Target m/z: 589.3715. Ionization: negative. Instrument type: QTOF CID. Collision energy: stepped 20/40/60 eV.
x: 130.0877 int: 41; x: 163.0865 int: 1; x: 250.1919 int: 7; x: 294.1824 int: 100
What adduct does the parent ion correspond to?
[2M-H]-
What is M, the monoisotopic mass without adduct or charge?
295.1896
What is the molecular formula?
C15H25N3O3
Which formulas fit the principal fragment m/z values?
294.1824 C15H24N3O3-; 250.1919 C14H24N3O-; 130.0877 C6H12NO2-
What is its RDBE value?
5
Proposed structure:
C(=O)(CCc1c(C)nn(C)c1C)NC(CC(C)C)C(=O)O
